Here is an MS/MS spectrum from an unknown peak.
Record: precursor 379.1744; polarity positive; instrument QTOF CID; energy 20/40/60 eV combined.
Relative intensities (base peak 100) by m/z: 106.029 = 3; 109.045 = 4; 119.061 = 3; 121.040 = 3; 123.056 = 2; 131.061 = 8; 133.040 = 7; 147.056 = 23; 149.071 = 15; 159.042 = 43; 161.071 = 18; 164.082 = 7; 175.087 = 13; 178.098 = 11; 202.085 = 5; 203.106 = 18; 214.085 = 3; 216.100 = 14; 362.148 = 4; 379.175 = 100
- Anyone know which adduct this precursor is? [M+H]+
- Predicted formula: C19H21F3N4O
- Which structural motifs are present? amide, tertiary amine, aniline nitrogen, benzene ring, pyridine, trifluoromethyl
- Candidate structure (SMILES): NC(=O)c1cccnc1N1CCCN(Cc2ccc(C(F)(F)F)cc2)CC1
- Exam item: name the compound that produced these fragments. 2-(4-{[4-(trifluoromethyl)phenyl]methyl}-1,4-diazepan-1-yl)pyridine-3-carboxamide
